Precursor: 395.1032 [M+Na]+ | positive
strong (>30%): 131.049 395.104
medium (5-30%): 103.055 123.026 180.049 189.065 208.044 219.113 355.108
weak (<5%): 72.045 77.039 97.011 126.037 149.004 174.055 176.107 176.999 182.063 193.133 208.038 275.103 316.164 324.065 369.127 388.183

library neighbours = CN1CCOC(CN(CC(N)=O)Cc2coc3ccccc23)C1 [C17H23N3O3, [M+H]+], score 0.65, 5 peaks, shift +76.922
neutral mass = 372.1144
formula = C19H20N2O4S
fragments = 355.108 C17H20N2NaO3S+; 208.044 C10H10NO2S+; 131.049 C9H7O+; 123.026 C7H7S+; 103.055 C8H7+
smiles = CN1C(=O)CC(C(=O)NCCc2ccc(C(=O)O)cc2)C1c1cccs1
instrument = Bruker timsTOF Pro 2
collision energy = 20/40/60 eV combined
ccs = 189.7
